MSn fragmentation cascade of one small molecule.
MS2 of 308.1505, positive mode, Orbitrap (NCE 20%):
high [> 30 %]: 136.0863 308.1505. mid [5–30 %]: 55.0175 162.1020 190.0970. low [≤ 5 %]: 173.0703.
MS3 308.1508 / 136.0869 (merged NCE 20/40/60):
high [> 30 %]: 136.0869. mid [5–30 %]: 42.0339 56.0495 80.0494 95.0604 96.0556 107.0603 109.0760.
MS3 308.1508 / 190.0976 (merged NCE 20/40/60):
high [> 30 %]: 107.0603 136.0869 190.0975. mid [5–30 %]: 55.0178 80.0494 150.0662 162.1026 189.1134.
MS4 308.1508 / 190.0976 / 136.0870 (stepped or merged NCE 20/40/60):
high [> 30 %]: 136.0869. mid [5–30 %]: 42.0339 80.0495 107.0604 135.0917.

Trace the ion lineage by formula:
C17H18N5O+, minus C10H8N2O gives C7H10N3+
Identify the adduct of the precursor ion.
[M+H]+
What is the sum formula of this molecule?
C17H17N5O
2D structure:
Cc1cnc(C)c(N2CC(c3nc(-c4ccccc4)no3)C2)n1
